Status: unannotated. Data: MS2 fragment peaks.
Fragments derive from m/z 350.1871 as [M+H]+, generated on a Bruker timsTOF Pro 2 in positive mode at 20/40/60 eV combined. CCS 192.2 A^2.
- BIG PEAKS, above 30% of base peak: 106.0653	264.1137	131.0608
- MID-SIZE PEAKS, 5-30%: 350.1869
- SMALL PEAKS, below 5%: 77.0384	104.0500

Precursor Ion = C21H24N3O2+
Formula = C21H23N3O2
Groups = amide; benzene ring; pyridine
Smiles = c1ccc2c(CC(=O)Nc3ccc(COC4CCCC4)cc3)c[nH]c2n1
